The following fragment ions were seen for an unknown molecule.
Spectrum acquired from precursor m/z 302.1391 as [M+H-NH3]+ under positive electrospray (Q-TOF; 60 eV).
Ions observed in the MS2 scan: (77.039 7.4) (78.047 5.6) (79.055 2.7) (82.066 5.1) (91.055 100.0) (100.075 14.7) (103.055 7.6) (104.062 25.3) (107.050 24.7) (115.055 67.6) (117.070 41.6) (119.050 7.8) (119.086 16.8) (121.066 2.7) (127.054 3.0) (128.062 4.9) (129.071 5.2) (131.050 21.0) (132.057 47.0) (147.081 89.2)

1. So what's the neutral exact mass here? 318.1580
2. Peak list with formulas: 147.081 C10H11O+, 132.057 C9H8O+, 117.070 C9H9+, 115.055 C9H7+, 91.055 C7H7+
3. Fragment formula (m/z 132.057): C9H8O+
4. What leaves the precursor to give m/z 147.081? C7H9NO3
5. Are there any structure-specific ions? 107.050 = hydroxybenzyl; 100.075 = methylene-morpholinium; 91.055 = benzyl/tropylium
6. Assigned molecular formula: C17H22N2O4
7. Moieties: amide, methoxy, benzene ring, morpholine
8. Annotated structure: COc1ccc2c(c1)C(C(=O)N1CCOC(C)C1C(N)=O)CC2
